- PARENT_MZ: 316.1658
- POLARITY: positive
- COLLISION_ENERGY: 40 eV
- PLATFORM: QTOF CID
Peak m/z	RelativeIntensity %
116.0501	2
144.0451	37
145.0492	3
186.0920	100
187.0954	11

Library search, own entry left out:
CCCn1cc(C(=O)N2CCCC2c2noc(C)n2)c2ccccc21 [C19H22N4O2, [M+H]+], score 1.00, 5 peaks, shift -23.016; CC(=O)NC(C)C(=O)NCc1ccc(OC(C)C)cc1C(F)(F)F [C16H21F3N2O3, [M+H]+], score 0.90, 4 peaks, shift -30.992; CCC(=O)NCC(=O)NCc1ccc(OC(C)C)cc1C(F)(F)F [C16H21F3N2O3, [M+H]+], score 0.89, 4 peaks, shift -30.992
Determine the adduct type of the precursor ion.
[M+H]+
Chemical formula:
C17H21N3O3
List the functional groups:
amide, benzene ring, indole, morpholine
Structure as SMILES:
CCCn1cc(C(=O)N2CCOC(C(N)=O)C2)c2ccccc21
